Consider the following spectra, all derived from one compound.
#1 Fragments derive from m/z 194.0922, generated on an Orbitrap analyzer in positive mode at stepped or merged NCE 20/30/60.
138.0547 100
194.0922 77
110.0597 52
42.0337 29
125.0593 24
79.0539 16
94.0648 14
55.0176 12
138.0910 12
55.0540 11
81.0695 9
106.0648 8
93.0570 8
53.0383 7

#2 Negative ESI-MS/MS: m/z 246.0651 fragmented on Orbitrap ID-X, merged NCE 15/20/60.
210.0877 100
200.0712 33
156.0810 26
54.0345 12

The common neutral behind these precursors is 211.0955 from 194.0922 as [M+H-H2O]+; 211.0957 from 246.0651 as [M+Cl]-.
Q: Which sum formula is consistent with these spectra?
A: C9H13N3O3
Q: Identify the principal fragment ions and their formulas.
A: from the [M+H-H2O]+ precursor, 79.0539 C6H7+, 55.0540 C4H7+, 55.0176 C3H3O+, 53.0383 C4H5+
Q: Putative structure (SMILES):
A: Cn1cc(C2OCCCC2C(=O)O)nn1
